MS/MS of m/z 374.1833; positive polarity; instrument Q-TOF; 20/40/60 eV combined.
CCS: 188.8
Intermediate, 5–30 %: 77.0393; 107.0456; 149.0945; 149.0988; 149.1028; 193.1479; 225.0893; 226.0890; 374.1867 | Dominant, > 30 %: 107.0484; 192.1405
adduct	[M+Na]+
formula	C21H25N3O2
rdbe	11
smiles	Cc1ccc(-c2noc(CN(C)Cc3cccc(OC(C)C)c3)n2)cc1
